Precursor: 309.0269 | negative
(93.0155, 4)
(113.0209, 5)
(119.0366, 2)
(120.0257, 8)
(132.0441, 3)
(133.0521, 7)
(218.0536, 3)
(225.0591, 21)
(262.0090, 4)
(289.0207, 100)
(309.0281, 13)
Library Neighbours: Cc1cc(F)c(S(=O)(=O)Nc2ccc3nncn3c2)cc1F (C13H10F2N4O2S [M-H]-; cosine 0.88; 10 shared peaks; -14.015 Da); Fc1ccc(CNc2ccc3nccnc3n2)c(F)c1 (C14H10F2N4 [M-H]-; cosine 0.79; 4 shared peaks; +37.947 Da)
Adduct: [M-H]-
Formula: C12H8F2N4O2S
Groups: sulfonamide; benzene ring; pyridine; aryl fluoride
Name: 2,4-difluoro-N-{[1,2,4]triazolo[4,3-a]pyridin-6-yl}benzene-1-sulfonamide
Smiles: O=S(=O)(Nc1ccc2nncn2c1)c1ccc(F)cc1F
Instrument: Bruker timsTOF Pro 2
Collision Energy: 20/40/60 eV combined
Ccs: 161.7
